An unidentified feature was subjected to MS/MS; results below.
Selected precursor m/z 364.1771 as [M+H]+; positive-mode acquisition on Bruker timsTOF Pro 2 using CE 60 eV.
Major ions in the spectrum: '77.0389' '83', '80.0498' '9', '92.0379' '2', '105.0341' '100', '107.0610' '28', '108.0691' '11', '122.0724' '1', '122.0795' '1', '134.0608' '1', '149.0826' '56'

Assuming [M+H]+, subtracting the adduct gives 364.1771 - 1.0073 = 363.1698 Da for the neutral.
Taking C20H21N5O2 from the 55 candidates at 10 ppm (+0.8 ppm error, RDBE 13).
Breaking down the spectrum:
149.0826 C7H9N4+, loss of C13H13NO2
108.0691 C6H8N2+, loss of C14H14N3O2
107.0610 C6H7N2+, loss of C14H15N3O2
105.0341 C7H5O+, loss of C13H17N5O; benzoyl
77.0389 C6H5+, loss of C14H17N5O2; phenyl
The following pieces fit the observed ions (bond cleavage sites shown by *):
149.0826 *Nc1nnc2cc(C)ccn12
105.0341 *C(=O)c1ccccc1
77.0389 *c1ccccc1
This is 1-benzoyl-N-{7-methyl-[1,2,4]triazolo[4,3-a]pyridin-3-yl}piperidine-4-carboxamide (C20H21N5O2): Cc1ccn2c(NC(=O)C3CCN(C(=O)c4ccccc4)CC3)nnc2c1
